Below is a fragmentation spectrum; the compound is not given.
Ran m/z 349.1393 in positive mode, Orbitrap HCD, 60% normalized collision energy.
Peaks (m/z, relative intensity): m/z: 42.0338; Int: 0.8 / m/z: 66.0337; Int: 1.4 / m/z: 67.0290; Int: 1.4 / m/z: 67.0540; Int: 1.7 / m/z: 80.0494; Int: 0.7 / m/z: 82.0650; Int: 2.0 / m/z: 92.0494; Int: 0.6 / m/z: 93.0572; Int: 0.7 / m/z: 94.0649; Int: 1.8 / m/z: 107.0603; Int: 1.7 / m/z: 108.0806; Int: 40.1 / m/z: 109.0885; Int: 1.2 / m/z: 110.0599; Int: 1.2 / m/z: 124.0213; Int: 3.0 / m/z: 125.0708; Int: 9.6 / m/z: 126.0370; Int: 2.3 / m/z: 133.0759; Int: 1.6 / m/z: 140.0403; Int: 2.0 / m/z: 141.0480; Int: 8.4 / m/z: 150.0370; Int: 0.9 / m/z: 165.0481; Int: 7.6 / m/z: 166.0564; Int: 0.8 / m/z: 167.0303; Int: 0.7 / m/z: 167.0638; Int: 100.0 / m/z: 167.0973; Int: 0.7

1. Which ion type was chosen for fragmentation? [M+H]+
2. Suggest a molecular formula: C18H24N2OS2
3. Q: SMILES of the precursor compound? Cc1cc(C)nc(SCC[S+]([O-])c2ccc(C(C)(C)C)cc2)n1
